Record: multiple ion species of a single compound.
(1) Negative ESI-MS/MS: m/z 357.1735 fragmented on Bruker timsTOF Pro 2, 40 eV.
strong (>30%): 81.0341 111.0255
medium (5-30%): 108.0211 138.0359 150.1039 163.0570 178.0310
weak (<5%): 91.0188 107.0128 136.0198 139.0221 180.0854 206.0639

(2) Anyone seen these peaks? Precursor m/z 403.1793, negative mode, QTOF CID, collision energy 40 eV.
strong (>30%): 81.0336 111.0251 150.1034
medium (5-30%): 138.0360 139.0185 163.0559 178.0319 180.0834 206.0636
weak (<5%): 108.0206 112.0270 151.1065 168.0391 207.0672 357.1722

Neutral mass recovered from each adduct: 358.1808 from 357.1735 as [M-H]-, 358.1811 from 403.1793 as [M+HCOO]-.
1. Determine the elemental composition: C19H23FN4O2
2. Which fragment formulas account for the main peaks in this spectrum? from the [M+HCOO]- precursor, 206.0636 C11H9FNO2-; 150.1034 C8H12N3-; 138.0360 C7H5FNO-; 111.0251 C6H4FO-; 81.0336 C5H5O-
3. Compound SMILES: CC(C1CC1)n1cc(NC(=O)NC2CCCOc3cc(F)ccc32)cn1
